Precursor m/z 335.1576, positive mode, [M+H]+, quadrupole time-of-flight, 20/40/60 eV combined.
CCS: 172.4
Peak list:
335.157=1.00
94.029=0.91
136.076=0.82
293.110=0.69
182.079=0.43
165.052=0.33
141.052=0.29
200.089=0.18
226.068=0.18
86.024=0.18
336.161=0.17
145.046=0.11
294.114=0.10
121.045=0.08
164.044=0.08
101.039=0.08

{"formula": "C18H20F2N2O2", "smiles": "CC(C)n1cccc1C(=O)N1CC(O)CC1c1cc(F)ccc1F", "name": "5-(2,5-difluorophenyl)-1-[1-(propan-2-yl)-1H-pyrrole-2-carbonyl]pyrrolidin-3-ol"}
